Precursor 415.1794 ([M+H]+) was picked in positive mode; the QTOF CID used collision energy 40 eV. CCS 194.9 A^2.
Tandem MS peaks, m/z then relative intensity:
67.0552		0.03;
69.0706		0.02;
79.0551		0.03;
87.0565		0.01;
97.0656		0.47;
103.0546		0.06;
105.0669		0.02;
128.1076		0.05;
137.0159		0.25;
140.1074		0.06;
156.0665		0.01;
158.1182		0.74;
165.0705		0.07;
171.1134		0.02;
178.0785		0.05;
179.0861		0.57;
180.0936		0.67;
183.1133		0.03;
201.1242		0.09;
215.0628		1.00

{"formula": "C23H27ClN2O3", "name": "N-[2-(2-chlorophenyl)-1-phenylethyl]-1,9-dioxa-4-azaspiro[5.5]undecane-4-carboxamide", "smiles": "O=C(NC(Cc1ccccc1Cl)c1ccccc1)N1CCOC2(CCOCC2)C1"}
